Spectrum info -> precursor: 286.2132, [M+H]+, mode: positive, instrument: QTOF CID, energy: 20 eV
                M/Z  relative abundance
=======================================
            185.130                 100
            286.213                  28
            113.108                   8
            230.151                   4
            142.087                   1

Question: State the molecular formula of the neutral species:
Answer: C14H27N3O3
Question: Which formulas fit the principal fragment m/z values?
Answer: 230.151 C10H20N3O3+, 185.130 C9H17N2O2+, 113.108 C6H13N2+
Question: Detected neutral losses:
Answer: C4H8 (butene) to 230.151
Question: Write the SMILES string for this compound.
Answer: N(C(=O)C(C)N1CCN(C(=O)COC)CC1)C(C)(C)C
